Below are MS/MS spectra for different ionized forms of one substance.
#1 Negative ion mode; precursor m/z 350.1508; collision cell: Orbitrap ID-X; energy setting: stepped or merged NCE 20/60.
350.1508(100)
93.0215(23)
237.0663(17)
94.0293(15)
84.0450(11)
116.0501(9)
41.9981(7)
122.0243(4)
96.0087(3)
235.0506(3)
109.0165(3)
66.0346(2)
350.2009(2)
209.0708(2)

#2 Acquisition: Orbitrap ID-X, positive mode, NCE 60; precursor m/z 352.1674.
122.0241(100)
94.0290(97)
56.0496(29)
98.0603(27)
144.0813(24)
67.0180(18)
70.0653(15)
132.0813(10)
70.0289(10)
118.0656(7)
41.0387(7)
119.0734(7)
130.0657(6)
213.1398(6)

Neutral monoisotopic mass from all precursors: 351.1581 from 350.1508 as [M-H]-, 351.1601 from 352.1674 as [M+H]+.
- Formula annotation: C20H21N3O3
- Which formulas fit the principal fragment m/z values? from the [M-H]- precursor, 237.0663 C14H9N2O2-, 116.0501 C8H6N-, 94.0293 C5H4NO-, 93.0215 C5H3NO-, 84.0450 C4H6NO-
- Give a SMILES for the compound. O=C1CCCN1CCC1CN(C(=O)c2cc[nH]c(=O)c2)c2ccccc21
